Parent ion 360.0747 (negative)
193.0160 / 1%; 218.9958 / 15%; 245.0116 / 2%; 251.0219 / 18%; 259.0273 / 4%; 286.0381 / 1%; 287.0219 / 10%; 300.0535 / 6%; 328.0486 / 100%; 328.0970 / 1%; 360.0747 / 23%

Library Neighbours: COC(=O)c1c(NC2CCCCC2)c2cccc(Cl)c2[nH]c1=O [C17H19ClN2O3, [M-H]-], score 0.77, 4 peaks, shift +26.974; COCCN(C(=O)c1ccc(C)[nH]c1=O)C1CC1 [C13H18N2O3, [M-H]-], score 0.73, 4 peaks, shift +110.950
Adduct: [M-H]-
Neutral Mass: 361.0829
Formula: C17H16ClN3O4
Precursor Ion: C17H15ClN3O4-
Smiles: c1ccc(Cl)c2[nH]c(=O)c(C(=O)OC)c(NCc3c(C)noc3C)c12
Instrument: Orbitrap ID-X
Collision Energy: NCE 20
